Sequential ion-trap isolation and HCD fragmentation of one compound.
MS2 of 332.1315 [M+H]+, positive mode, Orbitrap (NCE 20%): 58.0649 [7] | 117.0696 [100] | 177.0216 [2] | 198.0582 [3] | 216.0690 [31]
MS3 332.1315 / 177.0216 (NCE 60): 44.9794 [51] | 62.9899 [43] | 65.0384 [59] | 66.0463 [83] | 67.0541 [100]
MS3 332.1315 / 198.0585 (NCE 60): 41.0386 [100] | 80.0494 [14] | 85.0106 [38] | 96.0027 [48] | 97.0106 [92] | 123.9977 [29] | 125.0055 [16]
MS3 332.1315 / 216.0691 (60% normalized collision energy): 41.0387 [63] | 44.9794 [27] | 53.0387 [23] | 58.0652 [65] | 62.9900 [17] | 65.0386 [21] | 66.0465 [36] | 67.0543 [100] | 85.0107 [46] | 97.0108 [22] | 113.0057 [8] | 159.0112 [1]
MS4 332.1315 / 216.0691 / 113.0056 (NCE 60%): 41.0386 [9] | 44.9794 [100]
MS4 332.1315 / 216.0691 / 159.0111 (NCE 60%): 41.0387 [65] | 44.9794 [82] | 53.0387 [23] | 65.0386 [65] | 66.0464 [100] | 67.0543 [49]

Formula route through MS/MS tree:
C18H22NO3S+, minus C9H10O gives C9H12NO2S+
C18H22NO3S+, minus C9H8 gives C9H14NO3S+, minus C4H9NO2 gives C5H5OS+
C18H22NO3S+, minus C9H8 gives C9H14NO3S+, minus C3H7N gives C6H7O3S+
Suggest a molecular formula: C18H21NO3S. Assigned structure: C=CCN(C(=O)CC1C=CS(=O)(=O)C1)C1CCc2ccccc21.
